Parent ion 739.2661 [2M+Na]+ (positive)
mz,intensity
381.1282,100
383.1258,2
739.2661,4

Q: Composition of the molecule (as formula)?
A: C16H26N2O3S2
Q: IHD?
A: 5
Q: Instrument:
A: Bruker timsTOF Pro 2
Q: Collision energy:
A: 20 eV
Q: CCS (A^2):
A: 272.7
